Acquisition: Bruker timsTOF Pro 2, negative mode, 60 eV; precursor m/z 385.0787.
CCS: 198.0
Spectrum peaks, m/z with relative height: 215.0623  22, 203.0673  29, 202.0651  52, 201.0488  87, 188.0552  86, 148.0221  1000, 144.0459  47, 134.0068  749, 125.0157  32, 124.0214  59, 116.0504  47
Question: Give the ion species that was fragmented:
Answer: [M-H]-
Question: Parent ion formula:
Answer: C20H18ClN2O2S-
Question: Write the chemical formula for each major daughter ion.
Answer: 201.0488 C11H9N2S-; 188.0552 C11H10NS-; 148.0221 C8H6NS-; 134.0068 C7H4NS-; 116.0504 C8H6N-
Question: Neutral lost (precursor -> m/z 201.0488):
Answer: C9H9ClO2
Question: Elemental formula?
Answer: C20H19ClN2O2S
Question: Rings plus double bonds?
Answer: 12
Question: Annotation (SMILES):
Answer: O=C(O)c1cccc(Cl)c1CN1CCC(c2nc3ccccc3s2)CC1
Question: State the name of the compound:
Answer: 2-{[4-(1,3-benzothiazol-2-yl)piperidin-1-yl]methyl}-3-chlorobenzoic acid
